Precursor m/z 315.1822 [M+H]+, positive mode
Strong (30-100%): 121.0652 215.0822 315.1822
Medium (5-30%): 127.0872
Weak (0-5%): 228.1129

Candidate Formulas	C17H22N4O2 (+2.1 ppm), C14H28F2O3S (+7.0 ppm), C11H27ClN4O4 (+9.0 ppm); 28 CHNOPSFCl formulas within 10 ppm
Formula	C17H22N4O2
Rdbe	9
Groups	amide; methoxy; primary amine; benzene ring; pyrrolidine; pyrazole
Smiles	COc1ccc(Cn2cc(C(=O)N3CCC(CN)C3)cn2)cc1
Instrument	Bruker timsTOF Pro 2
Collision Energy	20 eV
Ccs	182.9
